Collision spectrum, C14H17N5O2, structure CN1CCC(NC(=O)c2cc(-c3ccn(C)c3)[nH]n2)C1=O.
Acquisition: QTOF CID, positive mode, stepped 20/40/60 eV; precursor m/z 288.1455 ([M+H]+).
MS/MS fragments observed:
91.055 9
92.050 6
94.066 7
98.061 36 C5H8NO+
117.058 14
118.066 48
119.061 39
173.083 12 C9H9N4+
174.067 100 C9H8N3O+
242.140 31 C13H16N5+
270.135 44 C14H16N5O+
288.146 24 C14H18N5O2+
CCS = 169.4
